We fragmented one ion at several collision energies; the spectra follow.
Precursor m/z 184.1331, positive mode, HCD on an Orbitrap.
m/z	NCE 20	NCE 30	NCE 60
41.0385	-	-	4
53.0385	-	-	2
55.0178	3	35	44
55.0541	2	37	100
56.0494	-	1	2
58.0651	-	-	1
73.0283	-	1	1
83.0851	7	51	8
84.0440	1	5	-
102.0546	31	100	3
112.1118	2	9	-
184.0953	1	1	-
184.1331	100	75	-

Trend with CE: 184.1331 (C10H18NO2+) dominant early, 55.0541 (C4H7+) dominant late.
Ion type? [M+H]+
Which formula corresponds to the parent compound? C10H17NO2
Identify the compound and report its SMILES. O=C(O)C1CN(C2CCCCC2)C1
